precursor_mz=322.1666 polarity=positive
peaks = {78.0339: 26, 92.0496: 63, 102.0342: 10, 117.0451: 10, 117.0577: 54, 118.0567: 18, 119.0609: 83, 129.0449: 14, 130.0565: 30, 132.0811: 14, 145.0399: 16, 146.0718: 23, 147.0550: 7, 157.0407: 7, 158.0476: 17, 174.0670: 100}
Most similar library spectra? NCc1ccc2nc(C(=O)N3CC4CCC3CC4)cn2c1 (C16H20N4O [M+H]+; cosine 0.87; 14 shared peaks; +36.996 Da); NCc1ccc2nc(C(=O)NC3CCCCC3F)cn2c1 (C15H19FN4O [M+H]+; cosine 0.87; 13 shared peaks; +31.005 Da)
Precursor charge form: [M+H]+
Formulas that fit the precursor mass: C12H24ClF4N3 (-0.5 ppm), C18H19N5O (+1.1 ppm), C15H25F2NO2S (+6.0 ppm), C12H21F2N5O3 (-6.0 ppm), C11H24N5O4P (+8.5 ppm); 27 CHNOPSFCl formulas within 10 ppm
Elemental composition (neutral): C18H19N5O
Major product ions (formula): 174.0670 C9H8N3O+, 146.0718 C8H8N3+, 145.0399 C8H5N2O+, 129.0449 C8H5N2+, 119.0609 C7H7N2+, 117.0577 C8H7N+, 92.0496 C6H6N+, 78.0339 C5H4N+
Please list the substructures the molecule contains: amide, primary amine, pyridine, pyrrolidine, imidazole
Which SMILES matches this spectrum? NCc1ccc2nc(C(=O)N3CCCC3c3ccccn3)cn2c1
Which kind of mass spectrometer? Bruker timsTOF Pro 2
Energy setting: 60 eV
CCS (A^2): 176.3
